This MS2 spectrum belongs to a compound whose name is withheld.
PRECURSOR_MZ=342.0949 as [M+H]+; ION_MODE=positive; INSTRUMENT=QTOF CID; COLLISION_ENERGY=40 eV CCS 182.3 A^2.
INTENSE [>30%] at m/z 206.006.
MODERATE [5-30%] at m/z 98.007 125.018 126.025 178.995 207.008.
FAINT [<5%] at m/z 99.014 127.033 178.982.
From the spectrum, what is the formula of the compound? C14H19N3O3S2
What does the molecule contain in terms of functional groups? sulfonamide, benzene ring, thiazole
Structure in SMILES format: CC(C)c1ccccc1OCCNc1ncc(S(N)(=O)=O)s1
